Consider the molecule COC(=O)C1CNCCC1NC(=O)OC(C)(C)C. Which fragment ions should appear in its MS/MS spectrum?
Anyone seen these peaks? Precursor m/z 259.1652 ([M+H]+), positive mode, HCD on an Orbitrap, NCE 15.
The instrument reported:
Short (≤ 5 %): [171.0766 [C7H11N2O3+] / 259.1656 [C12H23N2O4+]]
Medium (5–30 %): [142.0862 [C7H12NO2+] / 159.1128 [C7H15N2O2+]]
Tall (> 30 %): [203.1028 [C8H15N2O4+]]
